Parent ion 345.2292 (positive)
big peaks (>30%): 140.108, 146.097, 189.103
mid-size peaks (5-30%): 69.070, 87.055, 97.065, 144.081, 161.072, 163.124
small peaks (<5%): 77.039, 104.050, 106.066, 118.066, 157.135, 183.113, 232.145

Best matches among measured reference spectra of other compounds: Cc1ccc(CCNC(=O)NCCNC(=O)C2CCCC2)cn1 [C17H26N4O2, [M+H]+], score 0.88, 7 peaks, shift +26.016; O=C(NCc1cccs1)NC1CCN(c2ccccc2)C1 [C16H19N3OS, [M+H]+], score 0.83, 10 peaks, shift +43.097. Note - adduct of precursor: [M+H]+. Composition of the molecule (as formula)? C19H28N4O2. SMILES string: O=C(NCCNC(=O)C1CCCC1)NC1CCN(c2ccccc2)C1. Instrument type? Bruker timsTOF Pro 2. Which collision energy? 40 eV. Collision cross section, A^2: 191.5.
